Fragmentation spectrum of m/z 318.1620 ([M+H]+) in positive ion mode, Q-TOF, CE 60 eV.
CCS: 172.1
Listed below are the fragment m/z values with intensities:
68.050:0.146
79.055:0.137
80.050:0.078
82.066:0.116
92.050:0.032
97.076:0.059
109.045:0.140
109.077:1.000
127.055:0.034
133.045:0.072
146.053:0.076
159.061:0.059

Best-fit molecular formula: C17H20FN3O2. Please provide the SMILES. Cc1cc(C)n(CC(=O)N2CC(O)CC2c2ccc(F)cc2)n1. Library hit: 2-(3,5-dimethyl-1H-pyrazol-1-yl)-1-[2-(4-fluorophenyl)-4-hydroxypyrrolidin-1-yl]ethan-1-one.
